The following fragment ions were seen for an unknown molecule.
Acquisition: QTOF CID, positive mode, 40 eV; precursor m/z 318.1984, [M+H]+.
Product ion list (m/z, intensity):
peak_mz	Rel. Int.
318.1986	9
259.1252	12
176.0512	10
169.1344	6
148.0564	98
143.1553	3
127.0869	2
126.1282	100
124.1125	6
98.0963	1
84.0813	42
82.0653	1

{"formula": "C18H24FN3O", "smiles": "CC(C)N1CCC(NC(=O)Cc2c[nH]c3cc(F)ccc23)CC1"}
